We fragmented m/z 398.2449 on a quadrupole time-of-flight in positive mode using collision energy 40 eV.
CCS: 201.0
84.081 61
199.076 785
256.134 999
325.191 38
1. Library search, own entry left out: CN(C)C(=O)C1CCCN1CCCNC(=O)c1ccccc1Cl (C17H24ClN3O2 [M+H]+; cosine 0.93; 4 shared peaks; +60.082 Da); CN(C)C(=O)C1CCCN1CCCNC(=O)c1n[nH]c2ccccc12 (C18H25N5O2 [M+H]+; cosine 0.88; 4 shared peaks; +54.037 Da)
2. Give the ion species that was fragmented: [M+H]+
3. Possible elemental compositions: C14H33FN7O3P (+2.4 ppm), C23H31N3O3 (+2.7 ppm), C21H33F2N3S (+3.3 ppm), C18H40NO4PS (-9.9 ppm); 50 CHNOPSFCl formulas within 10 ppm
4. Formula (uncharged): C23H31N3O3
5. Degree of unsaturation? 10
6. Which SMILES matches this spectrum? Cc1oc(-c2ccccc2)c(C(=O)NCCCN2CCCC2C(=O)N(C)C)c1C
7. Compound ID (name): 1-{3-[(4,5-dimethyl-2-phenylfuran-3-yl)formamido]propyl}-N,N-dimethylpyrrolidine-2-carboxamide
